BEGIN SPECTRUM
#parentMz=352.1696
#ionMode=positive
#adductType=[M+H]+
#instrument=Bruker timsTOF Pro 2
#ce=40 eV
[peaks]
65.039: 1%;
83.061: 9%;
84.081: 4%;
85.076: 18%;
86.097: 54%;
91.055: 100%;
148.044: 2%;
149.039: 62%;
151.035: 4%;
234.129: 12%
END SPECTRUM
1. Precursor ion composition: C17H26N3O3S+
2. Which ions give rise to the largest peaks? 91.055 C7H7+; 86.097 C5H12N+; 85.076 C4H9N2+
3. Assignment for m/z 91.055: C7H7+
4. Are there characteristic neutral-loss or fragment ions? 91.055 = benzyl/tropylium; 84.081 = tetrahydropyridinium (piperidine type)
5. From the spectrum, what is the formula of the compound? C17H25N3O3S
6. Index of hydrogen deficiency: 7
7. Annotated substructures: amide; sulfonamide; benzene ring; piperidine; piperazine
8. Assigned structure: O=C(Cc1ccccc1)N1CCN(S(=O)(=O)N2CCCCC2)CC1
